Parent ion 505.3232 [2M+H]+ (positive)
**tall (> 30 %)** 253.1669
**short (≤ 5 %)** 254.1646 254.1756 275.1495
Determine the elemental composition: C12H20N4O2
Which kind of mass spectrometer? Bruker timsTOF Pro 2
Collision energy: 20 eV
Collision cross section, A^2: 230.7
